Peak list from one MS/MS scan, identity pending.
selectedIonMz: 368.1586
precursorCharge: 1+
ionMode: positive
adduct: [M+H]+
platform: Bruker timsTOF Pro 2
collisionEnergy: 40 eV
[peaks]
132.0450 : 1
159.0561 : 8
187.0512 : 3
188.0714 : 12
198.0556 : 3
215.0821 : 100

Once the [M+H]+ adduct is accounted for, M = 368.1586 - 1.0073 = 367.1513 Da.
There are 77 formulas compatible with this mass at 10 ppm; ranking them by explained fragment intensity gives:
C11H20F3N9S -0.3 ppm, 100%
C13H18FN9O3 -0.9 ppm, 100%
C18H20F3N3O2 +1.5 ppm, 100%
C16H17N9O2 +2.2 ppm, 100%
C20H21N3O4 -5.1 ppm, 100%
While C18H20F3N3O2 and C16H17N9O2 explain an equal share of the peaks, the assignment goes to C18H20F3N3O2 (+1.5 ppm, RDBE 9).
Fragment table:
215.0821 C12H11N2O2+, loss of C6H10F3N
198.0556 C12H8NO2+, loss of C6H13F3N2
187.0512 C10H7N2O2+, loss of C8H14F3N
Cleaved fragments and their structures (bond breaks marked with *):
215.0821 *Cc1c[nH]nc1-c1ccc2c(c1)OCCO2
The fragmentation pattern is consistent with FC(F)(F)C1CCCN(Cc2c[nH]nc2-c2ccc3c(c2)OCCO3)C1, formula C18H20F3N3O2.
